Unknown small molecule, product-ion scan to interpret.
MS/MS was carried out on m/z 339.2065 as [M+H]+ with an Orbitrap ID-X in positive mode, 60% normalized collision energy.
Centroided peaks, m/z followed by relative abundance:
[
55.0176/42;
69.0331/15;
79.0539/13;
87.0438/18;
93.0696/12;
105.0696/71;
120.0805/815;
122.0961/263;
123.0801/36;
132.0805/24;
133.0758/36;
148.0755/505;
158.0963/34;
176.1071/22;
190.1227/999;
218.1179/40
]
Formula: C21H26N2O2
Smiles: Cc1ccc(NC(=O)CCCC(=O)Nc2ccc(C)c(C)c2)cc1C
